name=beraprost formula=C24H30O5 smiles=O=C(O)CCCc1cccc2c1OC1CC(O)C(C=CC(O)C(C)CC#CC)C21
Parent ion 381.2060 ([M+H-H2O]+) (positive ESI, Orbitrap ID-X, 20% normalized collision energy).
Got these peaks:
{"peak_mz": [121.101, 123.080, 145.101, 163.112, 217.087, 251.107, 269.118, 291.139], "h": [100, 28, 32, 20, 28, 24, 22, 20], "assignment": ["C9H13+", "C8H11O+", "C11H13+", "C11H15O+", "C13H13O3+", "C17H15O2+", "C17H17O3+", "C20H19O2+"]}
